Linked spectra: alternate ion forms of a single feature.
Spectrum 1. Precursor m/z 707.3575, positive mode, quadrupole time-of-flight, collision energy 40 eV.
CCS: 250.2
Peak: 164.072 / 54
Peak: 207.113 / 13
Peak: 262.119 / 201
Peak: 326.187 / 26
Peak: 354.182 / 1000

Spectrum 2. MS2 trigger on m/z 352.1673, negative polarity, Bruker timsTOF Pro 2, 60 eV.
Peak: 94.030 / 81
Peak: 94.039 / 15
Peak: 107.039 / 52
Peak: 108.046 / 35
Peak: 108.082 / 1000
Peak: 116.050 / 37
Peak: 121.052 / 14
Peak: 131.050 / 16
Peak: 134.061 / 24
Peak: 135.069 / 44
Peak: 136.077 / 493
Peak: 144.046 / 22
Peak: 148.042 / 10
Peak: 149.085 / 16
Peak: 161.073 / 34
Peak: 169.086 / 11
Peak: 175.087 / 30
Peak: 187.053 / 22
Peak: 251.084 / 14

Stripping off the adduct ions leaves 353.1751 from 707.3575 as [2M+H]+; 353.1746 from 352.1673 as [M-H]-.
- From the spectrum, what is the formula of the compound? C20H23N3O3
- Determine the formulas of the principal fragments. from the [2M+H]+ precursor, 354.182 C20H24N3O3+; 262.119 C13H16N3O3+; 164.072 C9H10NO2+
- Deduced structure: Cc1ccccc1C1C(=O)NCCN1C(=O)c1cc(O)nc(C(C)C)c1
